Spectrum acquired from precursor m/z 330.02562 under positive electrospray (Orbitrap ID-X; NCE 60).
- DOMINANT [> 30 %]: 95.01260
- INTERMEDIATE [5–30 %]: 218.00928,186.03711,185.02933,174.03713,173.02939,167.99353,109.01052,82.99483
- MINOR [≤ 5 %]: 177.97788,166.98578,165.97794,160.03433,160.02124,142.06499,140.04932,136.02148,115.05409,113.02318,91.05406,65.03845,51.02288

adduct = [M+H]+
formula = C16H11NO3S2
smiles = O=C(OCC#CCSc1nc2ccccc2s1)c1ccco1
